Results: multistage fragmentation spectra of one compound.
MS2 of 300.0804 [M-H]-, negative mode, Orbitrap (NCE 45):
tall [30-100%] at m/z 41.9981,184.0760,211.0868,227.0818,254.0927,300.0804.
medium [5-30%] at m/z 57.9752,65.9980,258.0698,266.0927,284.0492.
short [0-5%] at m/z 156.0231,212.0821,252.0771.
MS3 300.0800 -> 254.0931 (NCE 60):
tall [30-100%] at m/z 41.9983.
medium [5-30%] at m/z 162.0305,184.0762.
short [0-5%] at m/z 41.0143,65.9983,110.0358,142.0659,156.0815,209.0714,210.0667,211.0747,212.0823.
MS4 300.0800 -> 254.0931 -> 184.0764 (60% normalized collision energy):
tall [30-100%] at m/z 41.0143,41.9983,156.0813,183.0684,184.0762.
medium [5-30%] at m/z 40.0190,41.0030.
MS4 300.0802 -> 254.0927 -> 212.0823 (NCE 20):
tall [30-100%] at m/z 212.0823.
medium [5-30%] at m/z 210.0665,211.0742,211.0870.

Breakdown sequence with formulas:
C15H14N3O2S- -(CH2S)-> C14H12N3O2- -(C2H2O)-> C12H10N3O-
1. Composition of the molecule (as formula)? C15H15N3O2S
2. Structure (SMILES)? CSc1nc(=O)c2c([nH]1)NC(=O)CC2c1ccc(C)cc1
